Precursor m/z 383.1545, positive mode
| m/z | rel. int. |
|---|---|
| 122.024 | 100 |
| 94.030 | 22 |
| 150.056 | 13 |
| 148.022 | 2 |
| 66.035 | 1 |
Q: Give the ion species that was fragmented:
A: [M+H]+
Q: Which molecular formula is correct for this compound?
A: C20H22N4O2S
Q: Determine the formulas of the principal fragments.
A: 150.056 C8H8NO2+; 122.024 C6H4NO2+; 94.030 C5H4NO+
Q: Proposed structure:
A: CCOc1ccc(C(=O)N2CCN(Cc3nc4ccccc4s3)CC2)cn1
Q: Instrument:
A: Bruker timsTOF Pro 2
Q: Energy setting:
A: 60 eV
Q: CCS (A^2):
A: 197.7
